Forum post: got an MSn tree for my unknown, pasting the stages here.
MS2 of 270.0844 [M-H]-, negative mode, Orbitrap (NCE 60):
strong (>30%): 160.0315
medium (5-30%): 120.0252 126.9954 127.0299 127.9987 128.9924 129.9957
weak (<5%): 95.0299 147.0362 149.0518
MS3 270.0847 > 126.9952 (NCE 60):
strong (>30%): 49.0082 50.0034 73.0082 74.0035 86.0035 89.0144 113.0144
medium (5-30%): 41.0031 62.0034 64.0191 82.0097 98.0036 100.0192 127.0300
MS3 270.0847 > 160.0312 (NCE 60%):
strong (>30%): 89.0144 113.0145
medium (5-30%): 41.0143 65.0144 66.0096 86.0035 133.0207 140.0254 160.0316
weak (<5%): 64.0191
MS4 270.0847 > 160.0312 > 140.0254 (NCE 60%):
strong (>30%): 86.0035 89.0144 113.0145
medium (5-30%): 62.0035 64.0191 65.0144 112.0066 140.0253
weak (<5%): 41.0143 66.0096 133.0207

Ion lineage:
C15H10F2N3- -(C7H7F)-> C8H3FN3- -(FH)-> C8H2N3-
- Which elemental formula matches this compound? C15H11F2N3
- Structure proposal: Fc1ccc(CNc2ncnc3ccc(F)cc23)cc1
- Name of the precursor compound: Spautin-1
